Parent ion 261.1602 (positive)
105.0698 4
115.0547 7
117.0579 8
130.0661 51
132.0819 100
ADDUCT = [M+H]+
NEUTRAL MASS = 260.1525
CANDIDATE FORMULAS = C8H20N8S (-0.9 ppm), C15H20N2O2 (+1.7 ppm), C13H25O3P (-4.6 ppm), C14H25ClO2 (-5.3 ppm), C8H17FN8O (+7.6 ppm); 8 CHNOPSFCl formulas within 10 ppm
FORMULA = C15H20N2O2
PRECURSOR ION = C15H21N2O2+
FRAGMENTS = 132.0819 C9H10N+; 130.0661 C9H8N+; 117.0579 C8H7N+; 115.0547 C9H7+; 105.0698 C8H9+
SMILES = O=C(NC1CCOCC1)C1Cc2ccccc2CN1
NAME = N-(oxan-4-yl)-1,2,3,4-tetrahydroisoquinoline-3-carboxamide
INSTRUMENT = Bruker timsTOF Pro 2
COLLISION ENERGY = 40 eV
CCS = 166.2
